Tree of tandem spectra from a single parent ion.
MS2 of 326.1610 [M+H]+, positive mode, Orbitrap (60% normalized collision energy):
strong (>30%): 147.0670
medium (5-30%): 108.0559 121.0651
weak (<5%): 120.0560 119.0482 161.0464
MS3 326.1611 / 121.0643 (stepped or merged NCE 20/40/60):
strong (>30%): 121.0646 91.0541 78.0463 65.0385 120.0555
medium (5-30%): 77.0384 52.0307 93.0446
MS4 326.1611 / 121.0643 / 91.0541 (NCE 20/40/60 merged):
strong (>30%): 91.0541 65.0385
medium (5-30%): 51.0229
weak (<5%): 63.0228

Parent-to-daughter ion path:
C17H20N5O2+, minus C9H11N5O gives C8H9O+, minus CH2O gives C7H7+
{"formula": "C17H19N5O2", "smiles": "c1ccc(OC)cc1CNC(=O)CCNc1cnc2cnccn12", "name": "3-({IMIDAZO[1,2-A]PYRAZIN-3-YL}AMINO)-N-[(3-METHOXYPHENYL)METHYL]PROPANAMIDE"}
